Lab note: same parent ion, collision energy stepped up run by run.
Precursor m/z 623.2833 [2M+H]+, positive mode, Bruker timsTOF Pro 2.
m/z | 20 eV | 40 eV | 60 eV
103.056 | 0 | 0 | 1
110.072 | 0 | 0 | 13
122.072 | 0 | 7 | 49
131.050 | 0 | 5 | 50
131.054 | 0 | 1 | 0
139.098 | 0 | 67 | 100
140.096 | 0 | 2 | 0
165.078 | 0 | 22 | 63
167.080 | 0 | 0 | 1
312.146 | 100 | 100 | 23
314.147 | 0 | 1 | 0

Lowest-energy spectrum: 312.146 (C16H18N5O2+) on top. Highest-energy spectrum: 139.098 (C6H11N4+) on top.
- Assign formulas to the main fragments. 312.146 C16H18N5O2+; 165.078 C7H9N4O+; 139.098 C6H11N4+; 131.050 C9H7O+; 122.072 C6H8N3+; 110.072 C5H8N3+
- Elemental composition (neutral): C16H17N5O2
- Compound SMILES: C(=O)(NCc1cc2ccccc2o1)NCc1nnc2n1CCC2
